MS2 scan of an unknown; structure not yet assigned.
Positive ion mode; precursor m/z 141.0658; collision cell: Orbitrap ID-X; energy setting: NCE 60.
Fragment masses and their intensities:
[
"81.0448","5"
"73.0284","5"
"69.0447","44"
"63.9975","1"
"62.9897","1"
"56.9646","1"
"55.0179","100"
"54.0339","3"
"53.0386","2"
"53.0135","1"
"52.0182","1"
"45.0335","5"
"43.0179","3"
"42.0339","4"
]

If [M+H]+ is correct, the neutral compound is 141.0658 - 1.0073 = 140.0585 Da.
Only C6H8N2O2 satisfies the 5 ppm criterion, deviating by -0.4 ppm (RDBE 4).
Main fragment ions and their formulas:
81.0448 C4H5N2+, loss of acetic acid (C2H4O2)
73.0284 C3H5O2+, loss of C3H4N2
69.0447 C3H5N2+, loss of C3H4O2
55.0179 C3H3O+, loss of C3H6N2O
45.0335 C2H5O+, loss of C4H4N2O
43.0179 C2H3O+, loss of C4H6N2O
Substructures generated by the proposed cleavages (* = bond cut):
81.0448 *Cn1cccn1
73.0284 *CCC(=O)O
69.0447 *n1cccn1
55.0179 *CCC(*)=O
Top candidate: 3-(1H-pyrazol-1-yl)propanoic acid, C6H8N2O2, SMILES O=C(O)CCn1cccn1
